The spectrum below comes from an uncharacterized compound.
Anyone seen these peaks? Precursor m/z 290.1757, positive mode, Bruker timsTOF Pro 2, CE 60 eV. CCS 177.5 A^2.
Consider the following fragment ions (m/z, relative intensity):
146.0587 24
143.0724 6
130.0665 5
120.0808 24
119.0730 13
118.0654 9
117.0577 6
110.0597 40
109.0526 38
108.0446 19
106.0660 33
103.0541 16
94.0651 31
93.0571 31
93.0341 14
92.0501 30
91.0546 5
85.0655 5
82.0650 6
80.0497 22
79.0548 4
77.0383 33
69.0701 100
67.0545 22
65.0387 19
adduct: [M+H]+
formula: C17H23NO3
smiles: C(=O)(Nc1ccc(OCC2CCCO2)cc1)C1CCCC1
